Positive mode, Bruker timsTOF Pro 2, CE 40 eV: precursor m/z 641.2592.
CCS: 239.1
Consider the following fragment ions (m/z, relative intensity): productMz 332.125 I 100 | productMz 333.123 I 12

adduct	[2M+Na]+
formula	C14H20ClN5O
fragments	332.125 C14H20ClN5NaO+
